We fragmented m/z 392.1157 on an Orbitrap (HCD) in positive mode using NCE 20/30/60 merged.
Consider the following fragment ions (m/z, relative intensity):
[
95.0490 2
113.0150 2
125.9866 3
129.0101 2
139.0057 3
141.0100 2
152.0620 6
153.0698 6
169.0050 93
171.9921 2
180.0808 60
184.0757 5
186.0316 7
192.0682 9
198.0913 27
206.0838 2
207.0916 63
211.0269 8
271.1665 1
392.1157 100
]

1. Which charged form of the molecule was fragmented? [M+H]+
2. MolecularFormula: C22H18ClN3O2
3. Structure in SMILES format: COc1ccc(Cl)cc1C(=O)NN=Cc1ccc2c(c1)c1ccccc1n2C
4. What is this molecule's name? 5-chloro-2-methoxy-N'-[(9-methyl-9H-carbazol-3-yl)methylene]benzohydrazide
